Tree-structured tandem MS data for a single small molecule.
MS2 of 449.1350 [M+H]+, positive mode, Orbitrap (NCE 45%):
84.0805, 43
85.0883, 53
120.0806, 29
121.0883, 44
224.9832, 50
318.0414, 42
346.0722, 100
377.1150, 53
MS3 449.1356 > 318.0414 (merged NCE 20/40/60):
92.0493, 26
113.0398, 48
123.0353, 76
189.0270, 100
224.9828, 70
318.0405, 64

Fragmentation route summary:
C19H24F3N2O5S+ -(C6H13NO2)-> C13H11F3NO3S+
1. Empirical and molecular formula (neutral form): C19H23F3N2O5S
2. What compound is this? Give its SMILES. CC1OC2(CC3CCC(C2)N3S(=O)(=O)c2ccc(OC(F)(F)F)cc2)CN(C)C1=O
